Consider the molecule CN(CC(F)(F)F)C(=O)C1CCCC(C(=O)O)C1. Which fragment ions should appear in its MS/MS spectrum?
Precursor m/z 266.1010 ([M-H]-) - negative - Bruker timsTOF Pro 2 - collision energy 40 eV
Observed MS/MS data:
91.053	16
92.030	11
107.050	25
109.065	100
153.057	28	C8H9O3-
162.090	49
178.087	20
182.098	14
CCS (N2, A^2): 174.4
